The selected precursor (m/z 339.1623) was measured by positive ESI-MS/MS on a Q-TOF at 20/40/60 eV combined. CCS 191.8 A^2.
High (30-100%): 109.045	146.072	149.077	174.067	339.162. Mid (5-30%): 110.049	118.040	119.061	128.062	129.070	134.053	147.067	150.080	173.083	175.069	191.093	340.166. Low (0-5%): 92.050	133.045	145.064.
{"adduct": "[M+H]+", "formula": "C19H19FN4O", "fragments": "174.067 C9H8N3O+, 149.077 C10H10F+, 109.045 C7H6F+", "diagnostic_ions": "109.045 = fluorobenzyl", "smiles": "CCc1nc2c(C(=O)NC3CC(c4ccccc4F)C3)ccnc2[nH]1", "name": "2-ethyl-N-[(1r,3r)-3-(2-fluorophenyl)cyclobutyl]-3H-imidazo[4,5-b]pyridine-7-carboxamide"}
